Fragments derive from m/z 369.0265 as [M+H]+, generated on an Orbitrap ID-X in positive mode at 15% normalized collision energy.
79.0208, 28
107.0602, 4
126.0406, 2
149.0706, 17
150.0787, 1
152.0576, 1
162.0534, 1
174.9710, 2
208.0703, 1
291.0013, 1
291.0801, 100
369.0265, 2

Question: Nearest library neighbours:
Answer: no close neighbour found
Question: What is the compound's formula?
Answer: C13H10Cl2N6O3
